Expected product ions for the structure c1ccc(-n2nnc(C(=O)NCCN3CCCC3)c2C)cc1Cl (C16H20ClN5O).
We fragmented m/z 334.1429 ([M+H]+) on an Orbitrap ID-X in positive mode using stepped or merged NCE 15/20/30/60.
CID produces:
high, over 30%:
164.026, 192.021, 263.070 [C12H12ClN4O+], 334.143 [C16H21ClN5O+]
mid, 5 to 30%:
56.049 [C3H6N+], 72.044 [C3H6NO+], 84.081 [C5H10N+], 98.096 [C6H12N+], 128.049, 235.063
low, up to 5%:
44.050 [C2H6N+], 55.054 [C4H7+], 129.010, 129.057, 139.006, 141.102 [C7H13N2O+], 152.026
